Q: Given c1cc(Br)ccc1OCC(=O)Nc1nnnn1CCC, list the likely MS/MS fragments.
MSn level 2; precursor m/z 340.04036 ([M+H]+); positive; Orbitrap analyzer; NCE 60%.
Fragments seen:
184.95966: 100 (C7H6BrO+) | 182.95528: 77 | 78.04627: 76 (C6H6+) | 55.02901: 64 | 156.96468: 63 (C6H6Br+) | 84.05553: 35 | 99.04262: 31 | 112.05048: 29
